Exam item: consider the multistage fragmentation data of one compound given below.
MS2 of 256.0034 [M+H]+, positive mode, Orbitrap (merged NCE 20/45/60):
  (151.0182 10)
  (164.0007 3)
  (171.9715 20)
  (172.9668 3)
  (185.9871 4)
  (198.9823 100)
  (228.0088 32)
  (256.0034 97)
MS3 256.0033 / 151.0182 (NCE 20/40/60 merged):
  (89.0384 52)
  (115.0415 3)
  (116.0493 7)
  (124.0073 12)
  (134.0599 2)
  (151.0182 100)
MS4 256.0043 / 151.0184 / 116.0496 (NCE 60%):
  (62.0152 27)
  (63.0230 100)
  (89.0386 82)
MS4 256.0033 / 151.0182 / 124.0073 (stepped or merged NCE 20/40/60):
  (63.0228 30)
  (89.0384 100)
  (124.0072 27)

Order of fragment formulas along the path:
C10H8Cl2N3O+, minus C2H2ClN2O gives C8H6ClN+, minus Cl gives C8H6N+
C10H8Cl2N3O+, minus C2H2ClN2O gives C8H6ClN+, minus CHN gives C7H5Cl+
1. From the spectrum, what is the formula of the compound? C10H7Cl2N3O
2. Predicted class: Diazanaphthalenes / Benzodiazines
3. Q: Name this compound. anagrelide
4. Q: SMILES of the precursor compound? O=C1CN2Cc3c(ccc(Cl)c3Cl)NC2=N1
